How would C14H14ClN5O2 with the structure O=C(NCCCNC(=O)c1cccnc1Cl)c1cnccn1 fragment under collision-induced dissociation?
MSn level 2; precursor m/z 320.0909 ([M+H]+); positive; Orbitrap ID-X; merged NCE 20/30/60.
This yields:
strong (>30%): 139.990 164.082 197.048 320.091
medium (5-30%): 97.040 112.040 125.035 130.006 136.051 163.098 169.016 302.080
weak (<5%): 111.995
